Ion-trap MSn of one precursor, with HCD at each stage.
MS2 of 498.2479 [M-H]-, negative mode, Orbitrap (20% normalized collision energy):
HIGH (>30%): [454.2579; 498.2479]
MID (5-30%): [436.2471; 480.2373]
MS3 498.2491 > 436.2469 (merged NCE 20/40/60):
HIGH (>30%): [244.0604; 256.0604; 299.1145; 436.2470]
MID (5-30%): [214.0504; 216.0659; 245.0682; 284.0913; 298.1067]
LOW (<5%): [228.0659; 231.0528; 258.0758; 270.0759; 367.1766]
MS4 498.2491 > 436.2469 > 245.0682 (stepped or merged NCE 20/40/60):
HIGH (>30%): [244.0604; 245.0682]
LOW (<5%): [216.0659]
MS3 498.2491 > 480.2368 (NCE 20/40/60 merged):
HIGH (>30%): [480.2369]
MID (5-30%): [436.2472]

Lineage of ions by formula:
C28H36NO7- -(H2O)-> C28H34NO6-
Chemical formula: C28H37NO7
SMILES: CC(C)=CCCC(C)=CCCC(C)=CCc1c(O)cc2c(c1O)CN(C(CCC(=O)O)C(=O)O)C2=O
Name: 2-[5,7-dihydroxy-3-oxo-6-[(2E,6E)-3,7,11-trimethyldodeca-2,6,10-trienyl]-1H-isoindol-2-yl]pentanedioic acid
